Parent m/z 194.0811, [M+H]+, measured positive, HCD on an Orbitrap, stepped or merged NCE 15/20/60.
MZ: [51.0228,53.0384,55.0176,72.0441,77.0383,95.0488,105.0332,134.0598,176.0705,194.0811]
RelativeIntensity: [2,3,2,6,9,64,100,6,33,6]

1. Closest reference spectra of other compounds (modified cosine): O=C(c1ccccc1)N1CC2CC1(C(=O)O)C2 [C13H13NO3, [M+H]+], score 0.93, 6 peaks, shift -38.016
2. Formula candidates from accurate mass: C10H11NO3 (-0.4 ppm), C8H13F2NS (+0.8 ppm), C5H12ClN5O (+4.1 ppm)
3. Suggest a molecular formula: C10H11NO3
4. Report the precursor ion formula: C10H12NO3+
5. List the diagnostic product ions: 105.0332 = benzoyl; 77.0383 = phenyl
6. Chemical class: Benzenoids / Benzene and substituted derivatives
7. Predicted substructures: carboxylic acid, amide, benzene ring
8. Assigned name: Betamipron
9. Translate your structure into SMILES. O=C(O)CCNC(=O)c1ccccc1
